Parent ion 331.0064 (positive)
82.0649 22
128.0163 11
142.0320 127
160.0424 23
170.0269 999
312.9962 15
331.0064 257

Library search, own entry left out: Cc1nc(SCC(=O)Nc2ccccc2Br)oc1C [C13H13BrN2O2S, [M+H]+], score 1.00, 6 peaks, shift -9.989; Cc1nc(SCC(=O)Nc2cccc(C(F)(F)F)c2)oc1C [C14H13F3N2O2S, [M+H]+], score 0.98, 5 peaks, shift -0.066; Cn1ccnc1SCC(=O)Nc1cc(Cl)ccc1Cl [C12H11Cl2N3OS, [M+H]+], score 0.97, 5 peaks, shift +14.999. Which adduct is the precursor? [M+H]+. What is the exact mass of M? 329.9997. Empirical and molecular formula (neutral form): C13H12Cl2N2O2S. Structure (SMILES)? C(Sc1nc(C)c(C)o1)C(=O)Nc1ccc(Cl)cc1Cl. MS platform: Orbitrap ID-X. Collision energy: NCE 20%.
